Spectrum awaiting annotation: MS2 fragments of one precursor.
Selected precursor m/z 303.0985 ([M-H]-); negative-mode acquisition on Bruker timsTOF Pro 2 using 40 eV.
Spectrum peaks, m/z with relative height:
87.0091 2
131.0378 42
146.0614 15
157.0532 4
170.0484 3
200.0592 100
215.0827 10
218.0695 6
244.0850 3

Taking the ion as [M-H]-, the neutral mass is 303.0985 + 1.0073 = 304.1058 Da.
Within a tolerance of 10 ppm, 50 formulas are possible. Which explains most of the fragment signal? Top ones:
C15H16N2O5 -0.5 ppm, 100%
C10H17ClN6O3 +2.3 ppm, 100%
C9H17N6O4P +2.9 ppm, 100%
C11H17F5N2S +8.3 ppm, 100%
Parsimony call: C15H16N2O5 (-0.5 ppm, RDBE 9) beats C10H17ClN6O3, which covers the fragments equally but needs more heteroatom kinds.
Sub-formulas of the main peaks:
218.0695 C11H10N2O3-, loss of C4H5O2
215.0827 C12H11N2O2-, loss of C3H4O3
200.0592 C11H8N2O2-, loss of C4H7O3
146.0614 C9H8NO-, loss of C6H7NO4
131.0378 C8H5NO-, loss of C7H10NO4
Explained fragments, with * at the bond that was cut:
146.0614 *c1cc2cc(OC)ccc2[nH]1
131.0378 *Oc1ccc2[nH]c(*)cc2c1
Identity: 4-(5-methoxy-1H-indole-2-carbonyl)morpholine-2-carboxylic acid, C15H16N2O5, structure COc1ccc2[nH]c(C(=O)N3CCOC(C(=O)O)C3)cc2c1.
